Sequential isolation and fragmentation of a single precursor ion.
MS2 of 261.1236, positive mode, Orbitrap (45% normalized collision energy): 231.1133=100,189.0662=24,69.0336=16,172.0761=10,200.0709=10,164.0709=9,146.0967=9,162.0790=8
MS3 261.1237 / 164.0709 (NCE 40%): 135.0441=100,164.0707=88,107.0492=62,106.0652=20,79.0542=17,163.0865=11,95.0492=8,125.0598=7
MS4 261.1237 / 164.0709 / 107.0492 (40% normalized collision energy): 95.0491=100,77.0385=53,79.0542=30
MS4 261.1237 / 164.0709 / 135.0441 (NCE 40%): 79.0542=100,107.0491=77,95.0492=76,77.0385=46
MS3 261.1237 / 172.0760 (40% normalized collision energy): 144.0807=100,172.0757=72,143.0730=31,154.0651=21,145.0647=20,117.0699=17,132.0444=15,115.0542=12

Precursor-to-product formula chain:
C14H17N2O3+, minus C3H7NO2 gives C11H10NO+
Ion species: [M+H]+. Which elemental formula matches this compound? C14H16N2O3. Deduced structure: CN1Cc2c(NC(=O)C3(C)COC3)cccc2C1=O.
